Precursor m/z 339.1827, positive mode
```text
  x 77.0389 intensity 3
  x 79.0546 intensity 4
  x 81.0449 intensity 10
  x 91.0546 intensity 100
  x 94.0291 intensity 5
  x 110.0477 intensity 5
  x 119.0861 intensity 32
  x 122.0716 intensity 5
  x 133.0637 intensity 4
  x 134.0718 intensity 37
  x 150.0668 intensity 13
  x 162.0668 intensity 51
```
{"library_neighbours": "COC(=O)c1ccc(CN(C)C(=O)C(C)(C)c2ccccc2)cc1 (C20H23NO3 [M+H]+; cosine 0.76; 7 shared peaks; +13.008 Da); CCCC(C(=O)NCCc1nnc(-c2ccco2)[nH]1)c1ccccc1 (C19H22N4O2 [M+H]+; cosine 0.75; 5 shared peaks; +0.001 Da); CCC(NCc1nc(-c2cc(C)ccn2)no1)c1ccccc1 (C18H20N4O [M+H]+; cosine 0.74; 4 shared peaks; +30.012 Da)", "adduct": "[M+H]+", "candidate_formulas": "C15H30O6S (-2.6 ppm), C19H22N4O2 (+3.4 ppm), C9H26N10S2 (-8.6 ppm); 37 CHNOPSFCl formulas within 10 ppm", "formula": "C19H22N4O2", "fragments": "162.0668 C8H8N3O+, 150.0668 C7H8N3O+, 134.0718 C7H8N3+, 122.0716 C6H8N3+, 119.0861 C9H11+, 81.0449 C4H5N2+, 79.0546 C6H7+", "smiles": "CC(C)(CC(=O)NCCc1nnc(-c2ccco2)[nH]1)c1ccccc1", "instrument": "Bruker timsTOF Pro 2", "collision_energy": "60 eV", "ccs": "178.2"}
